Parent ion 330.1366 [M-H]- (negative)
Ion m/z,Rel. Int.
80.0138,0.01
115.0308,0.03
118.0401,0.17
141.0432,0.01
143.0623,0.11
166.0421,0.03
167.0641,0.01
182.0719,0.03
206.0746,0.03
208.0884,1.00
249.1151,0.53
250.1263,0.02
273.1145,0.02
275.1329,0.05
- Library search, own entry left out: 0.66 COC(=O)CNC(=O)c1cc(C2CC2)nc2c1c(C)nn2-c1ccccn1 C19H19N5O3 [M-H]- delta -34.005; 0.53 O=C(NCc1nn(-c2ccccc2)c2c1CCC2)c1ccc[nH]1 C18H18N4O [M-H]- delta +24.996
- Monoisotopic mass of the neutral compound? 331.1433
- Deduce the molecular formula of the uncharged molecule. C19H17N5O
- Write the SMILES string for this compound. c12nc(C3CC3)cc(C(=O)NCC#C)c1c(C)nn2-c1ccccn1
- Instrument: Bruker timsTOF Pro 2
- CE: 40 eV
- Collision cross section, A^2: 186.6
